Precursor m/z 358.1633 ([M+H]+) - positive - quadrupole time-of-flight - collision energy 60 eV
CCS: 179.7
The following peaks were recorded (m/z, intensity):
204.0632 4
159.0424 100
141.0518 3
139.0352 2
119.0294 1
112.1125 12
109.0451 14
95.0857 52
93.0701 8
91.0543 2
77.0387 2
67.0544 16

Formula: C18H22F3NO3. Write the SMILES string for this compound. COC(=O)C1(CNC(=O)Cc2ccc(C(F)(F)F)cc2)CCCCC1.
